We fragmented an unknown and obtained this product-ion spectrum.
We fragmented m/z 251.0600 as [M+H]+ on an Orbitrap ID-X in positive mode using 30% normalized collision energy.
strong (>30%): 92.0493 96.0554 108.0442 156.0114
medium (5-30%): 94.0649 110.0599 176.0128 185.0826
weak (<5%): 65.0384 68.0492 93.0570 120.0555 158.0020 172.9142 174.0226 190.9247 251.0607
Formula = C10H10N4O2S
Smiles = Nc1ccc(S(=O)(=O)Nc2ncccn2)cc1
Name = sulfadiazine
